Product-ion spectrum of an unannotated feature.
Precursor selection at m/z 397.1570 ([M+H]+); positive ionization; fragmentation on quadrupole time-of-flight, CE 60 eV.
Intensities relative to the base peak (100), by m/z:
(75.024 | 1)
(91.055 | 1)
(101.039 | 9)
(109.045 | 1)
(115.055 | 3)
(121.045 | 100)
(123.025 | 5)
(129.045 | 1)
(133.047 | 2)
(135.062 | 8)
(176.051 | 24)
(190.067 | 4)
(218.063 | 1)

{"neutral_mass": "396.1485", "precursor_ion": "C22H22FN2O4+", "formula": "C22H21FN2O4", "rdbe": "13", "groups": "amide; phenol; benzene ring; morpholine; aryl fluoride", "smiles": "O=C(CCc1ncc(-c2ccccc2F)o1)N1CCOC(c2cccc(O)c2)C1"}
